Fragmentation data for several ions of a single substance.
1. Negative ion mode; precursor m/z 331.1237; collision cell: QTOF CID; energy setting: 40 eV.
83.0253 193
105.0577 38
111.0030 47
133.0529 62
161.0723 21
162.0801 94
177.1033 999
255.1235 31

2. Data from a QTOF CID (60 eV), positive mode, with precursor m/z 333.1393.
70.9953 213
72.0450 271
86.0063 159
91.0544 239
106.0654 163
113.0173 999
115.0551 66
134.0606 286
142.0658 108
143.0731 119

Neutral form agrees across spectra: 332.1310 from 331.1237 as [M-H]-; 332.1320 from 333.1393 as [M+H]+.
FORMULA: C16H20N4O2S
FRAGMENTS: from the [M+H]+ precursor, 134.0606 C8H8NO+; 113.0173 C4H5N2S+; 106.0654 C7H8N+; 91.0544 C7H7+; 72.0450 C3H6NO+
SMILES: CC(=O)Nc1nc(CNc2ccc(C(=O)N(C)C)c(C)c2)cs1
